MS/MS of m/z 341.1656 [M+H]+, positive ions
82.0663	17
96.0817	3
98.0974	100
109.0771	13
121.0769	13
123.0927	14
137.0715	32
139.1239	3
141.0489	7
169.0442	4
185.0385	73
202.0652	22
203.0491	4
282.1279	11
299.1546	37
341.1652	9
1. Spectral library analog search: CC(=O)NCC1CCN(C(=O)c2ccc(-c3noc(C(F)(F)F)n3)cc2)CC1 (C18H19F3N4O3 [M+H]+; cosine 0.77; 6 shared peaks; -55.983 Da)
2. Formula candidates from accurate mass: C22H25ClO (-3.1 ppm), C15H24N4O3S (+4.2 ppm), C17H22F2N2O3 (-4.5 ppm); 45 CHNOPSFCl formulas within 10 ppm
3. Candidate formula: C15H24N4O3S
4. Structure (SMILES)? CC(=O)N1CCC(CNS(=O)(=O)c2cn3c(n2)CCCC3)CC1
5. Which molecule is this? N-[(1-acetylpiperidin-4-yl)methyl]-5H,6H,7H,8H-imidazo[1,2-a]pyridine-2-sulfonamide
6. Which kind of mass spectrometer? Bruker timsTOF Pro 2
7. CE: 40 eV
